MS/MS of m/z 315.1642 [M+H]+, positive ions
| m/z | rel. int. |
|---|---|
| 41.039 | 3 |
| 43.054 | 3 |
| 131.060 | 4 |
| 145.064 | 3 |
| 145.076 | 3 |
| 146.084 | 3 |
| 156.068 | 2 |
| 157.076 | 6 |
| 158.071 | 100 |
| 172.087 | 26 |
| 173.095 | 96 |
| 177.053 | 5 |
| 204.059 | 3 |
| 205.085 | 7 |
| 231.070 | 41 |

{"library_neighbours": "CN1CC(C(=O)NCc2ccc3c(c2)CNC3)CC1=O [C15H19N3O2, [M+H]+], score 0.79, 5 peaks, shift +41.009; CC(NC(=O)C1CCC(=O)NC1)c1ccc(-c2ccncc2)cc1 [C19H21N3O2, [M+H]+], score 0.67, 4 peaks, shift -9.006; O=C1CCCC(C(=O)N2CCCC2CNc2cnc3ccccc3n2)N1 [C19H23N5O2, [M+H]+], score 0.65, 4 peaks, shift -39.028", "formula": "C17H22N4S", "precursor_ion": "C17H23N4S+", "smiles": "CCCCCCSc1nnc2c(n1)[nH]c1ccc(CC)cc12", "instrument": "Orbitrap ID-X", "collision_energy": "60% (normalized)"}
